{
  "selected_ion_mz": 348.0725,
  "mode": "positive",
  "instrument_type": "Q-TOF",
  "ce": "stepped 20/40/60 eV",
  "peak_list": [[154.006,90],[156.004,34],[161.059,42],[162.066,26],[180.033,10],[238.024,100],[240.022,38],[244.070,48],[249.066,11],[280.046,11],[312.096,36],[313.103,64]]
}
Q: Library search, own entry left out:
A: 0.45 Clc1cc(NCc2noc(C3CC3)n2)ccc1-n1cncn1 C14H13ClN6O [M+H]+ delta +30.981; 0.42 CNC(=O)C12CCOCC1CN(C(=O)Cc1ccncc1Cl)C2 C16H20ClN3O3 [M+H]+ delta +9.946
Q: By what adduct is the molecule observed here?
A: [M+H]+
Q: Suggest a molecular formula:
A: C14H13ClF3N3O2
Q: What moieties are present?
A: aniline nitrogen; benzene ring; trifluoromethyl; aryl chloride
Q: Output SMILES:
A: FC(F)(F)COc1cc(Cl)ccc1NCc1noc(C2CC2)n1
Q: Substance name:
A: 4-chloro-N-[(5-cyclopropyl-1,2,4-oxadiazol-3-yl)methyl]-2-(2,2,2-trifluoroethoxy)aniline
